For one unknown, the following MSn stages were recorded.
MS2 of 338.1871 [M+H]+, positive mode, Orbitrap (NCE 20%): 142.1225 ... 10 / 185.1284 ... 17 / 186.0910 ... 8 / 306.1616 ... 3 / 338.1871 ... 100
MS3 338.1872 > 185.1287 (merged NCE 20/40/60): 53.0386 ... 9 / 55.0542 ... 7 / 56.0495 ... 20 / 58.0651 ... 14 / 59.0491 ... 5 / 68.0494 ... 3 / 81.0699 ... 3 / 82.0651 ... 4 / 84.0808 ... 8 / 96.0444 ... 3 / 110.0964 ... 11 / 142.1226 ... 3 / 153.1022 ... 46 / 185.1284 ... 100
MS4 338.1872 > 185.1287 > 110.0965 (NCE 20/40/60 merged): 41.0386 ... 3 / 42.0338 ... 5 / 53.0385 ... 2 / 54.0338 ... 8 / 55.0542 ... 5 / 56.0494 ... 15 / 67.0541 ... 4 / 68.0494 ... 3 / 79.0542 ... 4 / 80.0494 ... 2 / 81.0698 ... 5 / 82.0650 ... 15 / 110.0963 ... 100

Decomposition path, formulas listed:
C17H25FN3O3+ -(C8H8FNO)-> C9H17N2O2+ -(C2H5NO2)-> C7H12N+
formula	C17H24FN3O3
smiles	COCCN1CCC(NC(=O)C(=O)Nc2ccc(C)cc2F)CC1
